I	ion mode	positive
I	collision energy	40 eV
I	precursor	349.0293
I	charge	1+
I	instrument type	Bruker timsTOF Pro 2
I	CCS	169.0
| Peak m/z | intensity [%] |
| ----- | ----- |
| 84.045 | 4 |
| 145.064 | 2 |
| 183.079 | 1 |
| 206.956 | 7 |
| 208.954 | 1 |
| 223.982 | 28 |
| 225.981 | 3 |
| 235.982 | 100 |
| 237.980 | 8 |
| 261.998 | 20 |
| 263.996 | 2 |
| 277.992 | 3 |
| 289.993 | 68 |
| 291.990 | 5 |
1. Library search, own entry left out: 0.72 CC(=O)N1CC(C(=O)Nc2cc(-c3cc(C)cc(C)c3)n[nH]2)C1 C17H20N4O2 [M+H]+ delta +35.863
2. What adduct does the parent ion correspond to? [M+H]+
3. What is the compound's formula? C14H13BrN4O2
4. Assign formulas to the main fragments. 289.993 C12H9BrN3O+; 277.992 C11H9BrN3O+; 261.998 C11H9BrN3+; 235.982 C9H7BrN3+; 223.982 C8H7BrN3+; 206.956 C8H4BrN2+; 84.045 C4H6NO+
5. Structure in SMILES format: CC(=O)N1CC(C(=O)Nc2ccc3cc(Br)cnc3n2)C1
